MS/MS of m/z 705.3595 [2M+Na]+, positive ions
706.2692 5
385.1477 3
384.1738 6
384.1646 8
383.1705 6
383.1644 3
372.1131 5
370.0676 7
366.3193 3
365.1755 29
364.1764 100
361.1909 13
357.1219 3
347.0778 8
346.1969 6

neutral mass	341.1852
formula	C18H23N5O2
instrument	Bruker timsTOF Pro 2
collision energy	20 eV
ccs	263.8
